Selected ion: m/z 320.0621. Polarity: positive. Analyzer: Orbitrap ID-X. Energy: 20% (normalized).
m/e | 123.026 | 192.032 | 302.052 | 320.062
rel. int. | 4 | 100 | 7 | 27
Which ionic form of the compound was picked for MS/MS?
[M+H]+
What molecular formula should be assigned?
C15H14ClN3OS
What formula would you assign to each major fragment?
302.052 C15H13ClN3S+; 192.032 C9H7ClN3+; 123.026 C7H7S+
In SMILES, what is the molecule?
c1sccc1C(O)CCNc1ncnc2ccc(Cl)cc12
